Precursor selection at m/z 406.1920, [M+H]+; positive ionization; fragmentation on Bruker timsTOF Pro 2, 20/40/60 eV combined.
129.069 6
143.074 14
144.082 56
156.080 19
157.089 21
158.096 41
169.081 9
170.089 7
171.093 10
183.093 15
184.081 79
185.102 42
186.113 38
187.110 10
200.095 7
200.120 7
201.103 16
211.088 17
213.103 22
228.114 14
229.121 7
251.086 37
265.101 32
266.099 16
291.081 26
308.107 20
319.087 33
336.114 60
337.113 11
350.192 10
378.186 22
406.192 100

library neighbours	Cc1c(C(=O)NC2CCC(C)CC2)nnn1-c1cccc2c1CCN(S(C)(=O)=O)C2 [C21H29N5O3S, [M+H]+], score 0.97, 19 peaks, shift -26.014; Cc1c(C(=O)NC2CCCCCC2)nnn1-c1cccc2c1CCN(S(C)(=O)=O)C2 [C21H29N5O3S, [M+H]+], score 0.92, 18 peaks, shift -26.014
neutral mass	405.1835
formula	C19H27N5O3S
precursor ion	C19H28N5O3S+
smiles	CCC(CC)NC(=O)c1nnn(-c2cccc3c2CCN(S(C)(=O)=O)C3)c1C
